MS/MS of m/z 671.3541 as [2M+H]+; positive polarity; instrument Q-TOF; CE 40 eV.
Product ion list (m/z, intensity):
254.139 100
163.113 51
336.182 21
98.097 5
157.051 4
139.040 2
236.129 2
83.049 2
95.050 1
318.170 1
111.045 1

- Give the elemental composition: C18H25NO5
- Fragment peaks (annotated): 336.182 C18H26NO5+; 254.139 C13H20NO4+; 163.113 C11H15O+; 157.051 C7H9O4+; 98.097 C6H12N+
- Any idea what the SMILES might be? N1(C(=O)C2=CC(O)C(O)C(O)C2)CCC(C)CC1c1ccc(C)o1
